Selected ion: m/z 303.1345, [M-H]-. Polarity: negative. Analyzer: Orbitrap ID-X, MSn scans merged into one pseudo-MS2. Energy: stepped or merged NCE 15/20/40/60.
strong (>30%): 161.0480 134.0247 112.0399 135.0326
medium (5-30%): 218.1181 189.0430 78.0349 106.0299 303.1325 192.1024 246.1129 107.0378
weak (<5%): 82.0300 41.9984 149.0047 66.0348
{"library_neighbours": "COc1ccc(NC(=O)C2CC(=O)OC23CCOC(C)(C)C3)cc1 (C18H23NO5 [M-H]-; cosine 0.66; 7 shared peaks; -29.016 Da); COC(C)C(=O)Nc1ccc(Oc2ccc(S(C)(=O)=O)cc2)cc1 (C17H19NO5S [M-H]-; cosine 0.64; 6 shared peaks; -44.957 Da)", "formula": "C16H20N2O4", "fragments": "161.0480 C9H7NO2-, 134.0247 C7H4NO2-, 112.0399 C5H6NO2-", "smiles": "N(C(=O)N1CC2CC1C(=O)O2)c1ccc(OCCCC)cc1"}
